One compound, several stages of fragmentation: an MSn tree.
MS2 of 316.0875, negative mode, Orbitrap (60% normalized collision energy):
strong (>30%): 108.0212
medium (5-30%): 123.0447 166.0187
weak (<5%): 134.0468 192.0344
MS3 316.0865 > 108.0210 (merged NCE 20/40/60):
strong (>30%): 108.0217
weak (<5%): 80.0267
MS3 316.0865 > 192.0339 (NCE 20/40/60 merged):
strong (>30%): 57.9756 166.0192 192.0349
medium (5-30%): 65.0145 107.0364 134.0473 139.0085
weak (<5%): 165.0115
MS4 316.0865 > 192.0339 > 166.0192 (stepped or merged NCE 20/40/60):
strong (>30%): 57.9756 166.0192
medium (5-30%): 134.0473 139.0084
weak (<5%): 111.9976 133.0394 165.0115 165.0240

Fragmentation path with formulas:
C14H14N5O2S- -(C7H8O2)-> C7H6N5S- -(C2H2)-> C5H4N5S-
1. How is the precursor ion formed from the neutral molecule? [M-H]-
2. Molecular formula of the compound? C14H15N5O2S
3. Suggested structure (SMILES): n1c(SCCOc2ccccc2OC)[nH]c2c(N)ncnc12
